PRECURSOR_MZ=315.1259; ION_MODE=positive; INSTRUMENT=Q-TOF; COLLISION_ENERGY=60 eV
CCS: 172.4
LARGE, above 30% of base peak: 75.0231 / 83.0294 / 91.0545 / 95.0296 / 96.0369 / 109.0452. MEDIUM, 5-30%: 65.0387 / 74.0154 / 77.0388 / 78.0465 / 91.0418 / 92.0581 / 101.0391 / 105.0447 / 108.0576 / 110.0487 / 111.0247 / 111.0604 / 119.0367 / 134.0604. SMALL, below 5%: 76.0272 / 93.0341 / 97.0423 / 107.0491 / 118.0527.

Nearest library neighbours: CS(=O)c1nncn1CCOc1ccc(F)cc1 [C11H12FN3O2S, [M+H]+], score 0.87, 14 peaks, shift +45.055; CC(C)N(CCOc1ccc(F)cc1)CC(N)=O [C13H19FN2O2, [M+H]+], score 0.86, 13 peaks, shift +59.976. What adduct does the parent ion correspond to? [M+H]+. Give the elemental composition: C16H15FN4O2. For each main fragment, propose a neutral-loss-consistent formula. 109.0452 C7H6F+; 95.0296 C6H4F+; 91.0545 C7H7+; 83.0294 C5H4F+; 75.0231 C6H3+. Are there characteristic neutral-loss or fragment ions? 109.0452 = fluorobenzyl; 77.0388 = phenyl. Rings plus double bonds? 11. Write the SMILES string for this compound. COc1cccc(-c2nnn(CCOc3ccccc3F)n2)c1.
